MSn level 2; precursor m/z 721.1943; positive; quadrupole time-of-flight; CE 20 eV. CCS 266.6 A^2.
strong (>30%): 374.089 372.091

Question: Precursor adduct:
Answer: [2M+Na]+
Question: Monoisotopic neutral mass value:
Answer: 349.1016
Question: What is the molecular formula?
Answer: C17H20ClN3OS
Question: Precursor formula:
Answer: C34H40Cl2N6NaO2S2+
